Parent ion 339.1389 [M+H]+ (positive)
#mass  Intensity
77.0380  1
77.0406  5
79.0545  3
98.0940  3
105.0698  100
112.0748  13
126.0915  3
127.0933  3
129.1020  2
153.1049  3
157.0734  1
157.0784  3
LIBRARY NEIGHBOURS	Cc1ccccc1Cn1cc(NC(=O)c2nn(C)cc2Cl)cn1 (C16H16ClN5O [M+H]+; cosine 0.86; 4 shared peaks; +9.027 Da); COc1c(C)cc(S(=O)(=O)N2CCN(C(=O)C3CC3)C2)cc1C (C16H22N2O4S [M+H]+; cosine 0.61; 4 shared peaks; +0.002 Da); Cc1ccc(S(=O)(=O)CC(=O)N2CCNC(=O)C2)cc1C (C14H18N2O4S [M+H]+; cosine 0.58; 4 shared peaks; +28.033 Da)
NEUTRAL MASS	338.1300
FORMULA	C16H22N2O4S
FRAGMENTS	112.0748 C6H10NO+, 105.0698 C8H9+
SMILES	O=C(N)C1CCN(C(=O)CS(=O)(=O)Cc2ccccc2C)CC1
INSTRUMENT	Bruker timsTOF Pro 2
COLLISION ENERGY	40 eV
CCS	173.0
